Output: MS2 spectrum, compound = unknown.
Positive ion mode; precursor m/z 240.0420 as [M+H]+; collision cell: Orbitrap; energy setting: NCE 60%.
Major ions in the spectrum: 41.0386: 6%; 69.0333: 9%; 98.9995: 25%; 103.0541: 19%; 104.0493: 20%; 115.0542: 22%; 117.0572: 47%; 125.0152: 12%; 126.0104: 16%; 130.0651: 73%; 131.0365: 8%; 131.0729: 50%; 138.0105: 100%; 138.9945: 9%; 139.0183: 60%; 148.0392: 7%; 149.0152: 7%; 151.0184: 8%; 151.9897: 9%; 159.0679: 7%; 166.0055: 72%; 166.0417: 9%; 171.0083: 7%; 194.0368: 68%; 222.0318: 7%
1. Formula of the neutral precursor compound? C11H10ClNO3
2. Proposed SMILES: O=C(O)c1cc(N2CCCC2=O)ccc1Cl
3. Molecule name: 2-CHLORO-5-(2-OXOPYRROLIDIN-1-YL)BENZOIC ACID
